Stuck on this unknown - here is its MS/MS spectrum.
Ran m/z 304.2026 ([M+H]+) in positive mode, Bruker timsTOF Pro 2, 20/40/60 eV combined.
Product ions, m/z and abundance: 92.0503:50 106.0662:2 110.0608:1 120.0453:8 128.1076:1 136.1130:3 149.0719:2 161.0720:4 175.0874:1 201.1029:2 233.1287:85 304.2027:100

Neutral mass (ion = [M+H]+): 304.2026 - 1.0073 = 303.1953 Da.
Only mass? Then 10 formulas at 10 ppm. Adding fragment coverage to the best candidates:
C17H25N3O2 +2.1 ppm, 100%
C12H26ClN7 +5.0 ppm, 65%
C12H25F4N3O +6.4 ppm, 55%
C10H22FN9O +7.2 ppm, 91%
Fragments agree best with C17H25N3O2, which has 7 rings plus double bonds and a +2.1 ppm error.
How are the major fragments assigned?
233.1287 C13H17N2O2+, loss of pyrrolidine (C4H9N)
161.0720 C9H9N2O+, loss of C8H17NO
136.1130 C9H14N+, loss of C8H12N2O2
120.0453 C7H6NO+, loss of C10H20N2O
92.0503 C6H6N+, loss of C11H20N2O2
Fragment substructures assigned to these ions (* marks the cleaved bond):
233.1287 *CC1CC(OC)CN1C(=O)c1ncccc1C
120.0453 *C(=O)c1ncccc1C
92.0503 *c1ncccc1C
It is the C17H25N3O2 compound drawn as COC1CC(CN2CCCC2)N(C(=O)c2ncccc2C)C1.
